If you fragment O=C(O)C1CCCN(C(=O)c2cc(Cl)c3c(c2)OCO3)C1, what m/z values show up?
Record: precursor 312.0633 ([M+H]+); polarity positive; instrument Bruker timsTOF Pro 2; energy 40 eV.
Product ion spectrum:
99.000   6 (C5H4Cl+) | 154.990   22 (C7H4ClO2+) | 182.985   100 (C8H4ClO3+)
Ion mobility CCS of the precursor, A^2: 167.0
